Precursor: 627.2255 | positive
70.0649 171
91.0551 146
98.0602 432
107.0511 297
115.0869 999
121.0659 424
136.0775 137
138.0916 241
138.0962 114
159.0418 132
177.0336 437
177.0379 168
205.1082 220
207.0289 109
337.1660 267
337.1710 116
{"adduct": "[2M+H]+", "formula": "C13H19N3O4S", "diagnostic_ions": "70.0649 = pyrrolinium (proline/pyrrolidine immonium)", "smiles": "O=C1CCC(CNS(=O)(=O)N2CCCC2c2ccco2)N1", "instrument": "Bruker timsTOF Pro 2", "collision_energy": "60 eV", "ccs": "229.8"}
